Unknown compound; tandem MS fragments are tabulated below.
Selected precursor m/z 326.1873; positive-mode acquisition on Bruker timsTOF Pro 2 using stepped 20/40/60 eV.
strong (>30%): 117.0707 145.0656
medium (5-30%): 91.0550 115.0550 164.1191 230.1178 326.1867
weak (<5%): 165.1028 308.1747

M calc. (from [M+H]+): 326.1873 - 1.0073 = 325.1800 Da
Elemental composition C19H23N3O2 (+3.1 ppm, RDBE 10), picked from 27 formulas within 10 ppm.
Explaining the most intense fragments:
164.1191 C9H14N3+, loss of C10H10O2
145.0656 C10H9O+, loss of C9H15N3O
117.0707 C9H9+, loss of C10H15N3O2
115.0550 C9H7+, loss of C10H17N3O2
91.0550 C7H7+, loss of C12H17N3O2; benzyl/tropylium
Fragment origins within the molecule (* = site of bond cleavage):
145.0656 *C(=O)c1cccc2c1CCC2
117.0707 *c1cccc2c1CCC2
115.0550 *c1cccc2c1CCC2
The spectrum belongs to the C19H23N3O2 compound CCn1cc(C2OCCC2NC(=O)c2cccc3c2CCC3)cn1.
